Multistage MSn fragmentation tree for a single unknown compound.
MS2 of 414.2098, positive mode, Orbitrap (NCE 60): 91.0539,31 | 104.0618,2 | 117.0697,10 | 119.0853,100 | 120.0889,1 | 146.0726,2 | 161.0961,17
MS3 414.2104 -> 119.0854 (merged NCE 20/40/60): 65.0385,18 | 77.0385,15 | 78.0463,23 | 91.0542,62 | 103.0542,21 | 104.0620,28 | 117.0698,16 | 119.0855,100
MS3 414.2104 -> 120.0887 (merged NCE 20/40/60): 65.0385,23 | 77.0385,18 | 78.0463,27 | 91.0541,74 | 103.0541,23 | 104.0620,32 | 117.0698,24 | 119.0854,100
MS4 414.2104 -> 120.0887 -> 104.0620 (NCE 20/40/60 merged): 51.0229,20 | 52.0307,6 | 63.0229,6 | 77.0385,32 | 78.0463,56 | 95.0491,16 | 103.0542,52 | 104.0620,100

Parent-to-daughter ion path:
C24H32NO3S+ -(C15H21NO3S)-> C9H11+
{"adduct": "[M+H]+", "formula": "C24H31NO3S", "smiles": "c1(C(C)(C)C)ccc(C(=O)N(Cc2ccc(CC)cc2)C2CCS(=O)(=O)C2)cc1"}
